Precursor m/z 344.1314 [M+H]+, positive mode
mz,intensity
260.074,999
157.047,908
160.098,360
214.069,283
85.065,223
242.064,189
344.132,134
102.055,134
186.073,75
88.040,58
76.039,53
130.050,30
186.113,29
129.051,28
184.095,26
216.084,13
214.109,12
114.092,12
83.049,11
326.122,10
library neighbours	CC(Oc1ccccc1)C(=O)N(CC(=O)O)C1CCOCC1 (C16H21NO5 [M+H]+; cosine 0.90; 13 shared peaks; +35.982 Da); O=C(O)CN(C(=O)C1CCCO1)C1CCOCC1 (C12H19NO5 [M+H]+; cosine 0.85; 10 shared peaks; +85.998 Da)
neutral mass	343.1231
candidate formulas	C16H19F2NO5 (+2.9 ppm), C13H24Cl2FN3O2 (+3.4 ppm), C14H16F3N5O2 (-4.3 ppm), C17H20F3NOS (+6.9 ppm), C15H17N7OS (+7.6 ppm); 61 CHNOPSFCl formulas within 10 ppm
formula	C16H19F2NO5
fragments	260.074 C11H12F2NO4+; 160.098 C7H14NO3+; 157.047 C8H7F2O+
smiles	CC(Oc1ccc(F)c(F)c1)C(=O)N(CC(=O)O)C1CCOCC1
instrument	Bruker timsTOF Pro 2
collision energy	20 eV
ccs	177.2
